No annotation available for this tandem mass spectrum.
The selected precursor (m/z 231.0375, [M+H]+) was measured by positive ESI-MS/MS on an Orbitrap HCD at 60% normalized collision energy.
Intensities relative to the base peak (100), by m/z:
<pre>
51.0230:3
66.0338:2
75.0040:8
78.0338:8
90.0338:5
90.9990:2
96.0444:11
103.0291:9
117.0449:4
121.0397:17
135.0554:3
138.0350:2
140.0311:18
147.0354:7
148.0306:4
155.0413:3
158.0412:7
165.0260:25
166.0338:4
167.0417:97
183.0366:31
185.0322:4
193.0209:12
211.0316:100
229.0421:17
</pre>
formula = C9H5F3N2O2
groups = carboxylic acid, pyridine, imidazole, trifluoromethyl
smiles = OC(=O)c1ccn2cc(C(F)(F)F)nc2c1
